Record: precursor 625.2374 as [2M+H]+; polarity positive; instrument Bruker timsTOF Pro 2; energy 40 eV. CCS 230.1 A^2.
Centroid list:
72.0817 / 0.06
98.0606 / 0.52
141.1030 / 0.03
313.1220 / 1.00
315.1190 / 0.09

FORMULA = C14H20N2O4S
FRAGMENTS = 313.1220 C14H21N2O4S+, 141.1030 C7H13N2O+, 98.0606 C5H8NO+, 72.0817 C4H10N+
SMILES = CS(=O)(=O)c1ccc(OCCNC(=O)N2CCCC2)cc1
